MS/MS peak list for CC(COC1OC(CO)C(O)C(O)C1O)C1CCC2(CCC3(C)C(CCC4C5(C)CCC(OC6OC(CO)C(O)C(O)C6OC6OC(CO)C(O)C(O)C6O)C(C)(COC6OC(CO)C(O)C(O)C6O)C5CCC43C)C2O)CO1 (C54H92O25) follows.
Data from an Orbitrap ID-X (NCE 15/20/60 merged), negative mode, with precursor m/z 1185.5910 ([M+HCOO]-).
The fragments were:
HIGH	71.0132 [C3H3O2-] 83.0132 [C4H3O2-] 85.0288 [C4H5O2-] 101.0237 113.0237
MID	73.0288 [C3H5O2-]
